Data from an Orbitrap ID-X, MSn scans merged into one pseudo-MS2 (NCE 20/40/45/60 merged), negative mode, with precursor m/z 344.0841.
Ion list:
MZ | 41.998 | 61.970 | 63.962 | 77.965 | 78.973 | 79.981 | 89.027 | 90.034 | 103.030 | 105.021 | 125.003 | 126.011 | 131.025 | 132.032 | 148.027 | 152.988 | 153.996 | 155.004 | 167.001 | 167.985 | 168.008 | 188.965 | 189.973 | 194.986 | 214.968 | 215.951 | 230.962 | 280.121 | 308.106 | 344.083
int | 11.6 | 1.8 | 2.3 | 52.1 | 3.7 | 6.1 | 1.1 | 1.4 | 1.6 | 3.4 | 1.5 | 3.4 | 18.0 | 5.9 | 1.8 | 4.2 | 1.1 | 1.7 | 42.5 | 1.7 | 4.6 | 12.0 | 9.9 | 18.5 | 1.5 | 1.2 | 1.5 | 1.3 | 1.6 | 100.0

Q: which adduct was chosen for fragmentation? [M-H]-. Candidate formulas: C14H20ClN3O3S (0.0 ppm), C9H17F2N5O5S (-1.4 ppm), C10H19NO12 (+1.9 ppm), C12H16FN5O4S (+2.0 ppm), C12H25ClNO4PS (-4.8 ppm); 44 CHNOPSFCl formulas within 5 ppm. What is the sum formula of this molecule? C14H20ClN3O3S. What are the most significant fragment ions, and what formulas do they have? 167.001 C7H4ClN2O-; 131.025 C7H3N2O-; 77.965 NO2S-. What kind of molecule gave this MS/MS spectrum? Benzenoids > Benzene and substituted derivatives > Benzenesulfonamides. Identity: clopamide. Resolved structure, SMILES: C1(C)CCCC(C)N1NC(=O)c1ccc(Cl)c(S(N)(=O)=O)c1.
